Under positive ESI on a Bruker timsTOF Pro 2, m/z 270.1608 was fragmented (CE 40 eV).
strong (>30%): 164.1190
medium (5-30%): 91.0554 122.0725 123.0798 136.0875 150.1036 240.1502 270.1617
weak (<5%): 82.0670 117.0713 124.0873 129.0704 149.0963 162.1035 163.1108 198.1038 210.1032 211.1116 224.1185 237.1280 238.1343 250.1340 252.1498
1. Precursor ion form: [M+H]+
2. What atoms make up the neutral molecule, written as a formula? C16H19N3O
3. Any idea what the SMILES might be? c1ccc(C2OCCC2c2nnc3n2CCCC3)cc1
4. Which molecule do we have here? 3-[(2S,3R)-2-phenyloxolan-3-yl]-5H,6H,7H,8H-[1,2,4]triazolo[4,3-a]pyridine
